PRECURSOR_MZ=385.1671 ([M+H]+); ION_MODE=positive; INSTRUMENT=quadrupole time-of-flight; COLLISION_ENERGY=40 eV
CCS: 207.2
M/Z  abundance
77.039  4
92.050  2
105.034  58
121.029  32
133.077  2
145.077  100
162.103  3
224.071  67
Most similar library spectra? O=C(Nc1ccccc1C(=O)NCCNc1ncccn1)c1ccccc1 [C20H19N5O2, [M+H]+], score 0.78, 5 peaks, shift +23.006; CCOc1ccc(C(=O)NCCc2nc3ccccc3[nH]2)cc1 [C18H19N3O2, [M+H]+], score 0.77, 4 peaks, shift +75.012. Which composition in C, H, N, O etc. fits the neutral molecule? C23H20N4O2. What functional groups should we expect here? amide; benzene ring; imidazole. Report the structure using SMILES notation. O=C(NCCc1nc2ccccc2[nH]1)c1ccc(NC(=O)c2ccccc2)cc1. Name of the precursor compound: 4-benzamido-N-[2-(1H-1,3-benzodiazol-2-yl)ethyl]benzamide.
